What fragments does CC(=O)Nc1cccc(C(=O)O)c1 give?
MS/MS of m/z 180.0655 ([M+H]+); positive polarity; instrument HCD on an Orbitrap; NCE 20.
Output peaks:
180.0653 115 C9H10NO3+
162.0546 999 C9H8NO2+
152.0702 56 C8H10NO2+
138.0546 78 C7H8NO2+
94.0647 139 C6H8N+
